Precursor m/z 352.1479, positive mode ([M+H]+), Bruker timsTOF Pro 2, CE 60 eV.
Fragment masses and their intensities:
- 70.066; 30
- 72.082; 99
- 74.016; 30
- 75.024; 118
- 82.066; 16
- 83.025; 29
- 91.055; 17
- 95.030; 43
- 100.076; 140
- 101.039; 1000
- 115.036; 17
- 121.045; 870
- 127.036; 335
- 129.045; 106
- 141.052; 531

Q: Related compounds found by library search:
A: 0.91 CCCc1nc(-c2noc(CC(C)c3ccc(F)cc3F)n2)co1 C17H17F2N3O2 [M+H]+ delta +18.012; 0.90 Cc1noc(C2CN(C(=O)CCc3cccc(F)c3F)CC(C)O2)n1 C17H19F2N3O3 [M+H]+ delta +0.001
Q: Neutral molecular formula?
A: C17H19F2N3O3
Q: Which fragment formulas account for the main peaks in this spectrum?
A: 141.052 C8H7F2+, 127.036 C7H5F2+, 101.039 C8H5+
Q: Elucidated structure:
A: Cc1noc(C2CN(C(=O)CCc3cc(F)ccc3F)CC(C)O2)n1
